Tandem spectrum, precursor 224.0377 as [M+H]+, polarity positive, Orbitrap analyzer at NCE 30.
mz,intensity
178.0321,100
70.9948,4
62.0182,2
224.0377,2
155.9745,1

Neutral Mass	223.0303
Formula	C10H9NO3S
Smiles	Cc1ccc(-c2nc(CC(=O)O)cs2)o1
Name	[2-(5-methyl-2-furyl)-1,3-thiazol-4-yl]acetic acid
